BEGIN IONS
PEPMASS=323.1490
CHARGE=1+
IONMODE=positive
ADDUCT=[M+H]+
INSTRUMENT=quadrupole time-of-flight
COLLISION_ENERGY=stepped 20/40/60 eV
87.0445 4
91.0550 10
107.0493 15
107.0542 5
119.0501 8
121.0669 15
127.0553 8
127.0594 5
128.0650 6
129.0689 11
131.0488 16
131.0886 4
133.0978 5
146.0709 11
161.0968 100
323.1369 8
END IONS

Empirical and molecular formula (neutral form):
C18H18N4O2
2D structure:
COc1ccc(C(NC(=O)c2cn3cccnc3n2)C2CC2)cc1
